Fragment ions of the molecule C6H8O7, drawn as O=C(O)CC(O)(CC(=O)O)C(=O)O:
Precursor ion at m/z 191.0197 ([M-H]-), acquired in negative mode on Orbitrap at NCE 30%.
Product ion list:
abundant (over 30%): 85.029, 87.008, 111.008
less abundant (5 to 30%): 44.998, 57.034
low abundance (up to 5%): 129.018
